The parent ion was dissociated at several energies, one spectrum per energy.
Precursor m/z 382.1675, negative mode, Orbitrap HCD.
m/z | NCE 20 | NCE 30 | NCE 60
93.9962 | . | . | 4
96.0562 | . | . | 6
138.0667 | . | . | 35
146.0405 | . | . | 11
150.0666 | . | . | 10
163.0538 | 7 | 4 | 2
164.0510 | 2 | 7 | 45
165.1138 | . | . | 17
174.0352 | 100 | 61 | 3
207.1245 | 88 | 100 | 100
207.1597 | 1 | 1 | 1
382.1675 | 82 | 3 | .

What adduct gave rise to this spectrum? [M-H]-. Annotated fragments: 207.1245 C10H15N4O-; 165.1138 C8H13N4-; 146.0405 C9H5FN-; 138.0667 C6H8N3O-. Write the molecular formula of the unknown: C20H22FN5O2. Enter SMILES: CC(=O)Nc1cn[nH]c1C1CCCN(C(=O)Cc2c[nH]c3cc(F)ccc23)C1.
